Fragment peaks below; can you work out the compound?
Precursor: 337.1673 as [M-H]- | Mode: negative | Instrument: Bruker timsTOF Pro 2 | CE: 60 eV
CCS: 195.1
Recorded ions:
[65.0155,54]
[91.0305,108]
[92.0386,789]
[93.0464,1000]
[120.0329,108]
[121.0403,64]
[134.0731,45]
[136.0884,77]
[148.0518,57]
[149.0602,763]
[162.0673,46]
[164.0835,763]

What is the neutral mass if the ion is [M-H]-? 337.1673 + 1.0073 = 338.1746 Da.
Formula: C19H22N4O2, +0.9 ppm, RDBE 11 (one of 39 candidates at 10 ppm).
Candidate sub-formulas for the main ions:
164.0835 C8H10N3O-, loss of C11H11NO
162.0673 C8H8N3O-, loss of C11H13NO
148.0518 C7H6N3O-, loss of C12H15NO
136.0884 C7H10N3-, loss of C12H11NO2
121.0403 C6H5N2O-, loss of C13H16N2O
120.0329 C6H4N2O-, loss of C13H17N2O
93.0464 C5H5N2-, loss of C14H16N2O2
92.0386 C5H4N2-, loss of C14H17N2O2
91.0305 C5H3N2-, loss of C14H18N2O2
Which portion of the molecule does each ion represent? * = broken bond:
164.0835 *Nc1ccnc(C(=O)N(C)C)c1
162.0673 *Nc1ccnc(C(=O)N(C)C)c1
93.0464 *Nc1ccnc(*)c1
92.0386 *Nc1ccnc(*)c1
These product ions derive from c1ccccc1C(NC(=O)Nc1ccnc(C(=O)N(C)C)c1)C1CC1, molecular formula C19H22N4O2.
